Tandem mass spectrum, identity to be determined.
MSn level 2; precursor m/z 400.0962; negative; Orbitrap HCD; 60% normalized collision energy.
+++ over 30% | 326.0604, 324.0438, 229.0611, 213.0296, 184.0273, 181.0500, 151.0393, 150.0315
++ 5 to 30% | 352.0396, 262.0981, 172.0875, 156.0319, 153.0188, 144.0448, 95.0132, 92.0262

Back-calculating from [M-H]-, 400.0962 + 1.0073 yields a neutral mass of 401.1035 Da.
Of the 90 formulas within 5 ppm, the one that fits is C19H19N3O5S (-2.7 ppm, RDBE 12).
Working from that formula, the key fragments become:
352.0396 C17H10N3O4S-, loss of C2H8O
326.0604 C16H12N3O3S-, loss of C3H6O2
324.0438 C16H10N3O3S-, loss of C3H8O2
172.0875 C10H10N3-, loss of C9H8O5S
151.0393 C8H7O3-, loss of C11H11N3O2S
For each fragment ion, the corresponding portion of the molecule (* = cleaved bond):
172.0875 *Nc1cc(C)nn1-c1ccccc1
Verdict: COC(=O)c1ccc(S(=O)(=O)Nc2cc(C)nn2-c2ccccc2)cc1OC (formula C19H19N3O5S).
